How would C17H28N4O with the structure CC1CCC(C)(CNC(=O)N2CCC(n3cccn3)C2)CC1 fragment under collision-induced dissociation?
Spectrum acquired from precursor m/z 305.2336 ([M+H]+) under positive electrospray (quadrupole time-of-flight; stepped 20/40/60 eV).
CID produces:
[305.234,63]
[164.082,34]
[138.103,100]
[121.077,11]
[81.046,3]
[70.066,23]
[69.046,3]
